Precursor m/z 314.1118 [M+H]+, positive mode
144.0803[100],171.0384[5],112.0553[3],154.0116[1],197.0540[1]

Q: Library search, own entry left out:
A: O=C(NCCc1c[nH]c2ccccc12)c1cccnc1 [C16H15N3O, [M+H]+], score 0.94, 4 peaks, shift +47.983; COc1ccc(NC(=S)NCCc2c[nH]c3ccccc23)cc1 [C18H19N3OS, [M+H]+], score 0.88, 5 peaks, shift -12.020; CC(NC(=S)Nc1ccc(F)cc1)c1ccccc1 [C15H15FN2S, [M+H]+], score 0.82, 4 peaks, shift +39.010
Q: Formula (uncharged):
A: C17H16FN3S
Q: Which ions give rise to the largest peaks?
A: 171.0384 C7H8FN2S+, 144.0803 C10H10N+
Q: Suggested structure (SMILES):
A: Fc1ccccc1NC(=S)NCCc1c[nH]c2ccccc12
Q: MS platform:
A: Orbitrap ID-X
Q: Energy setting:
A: 30% (normalized)
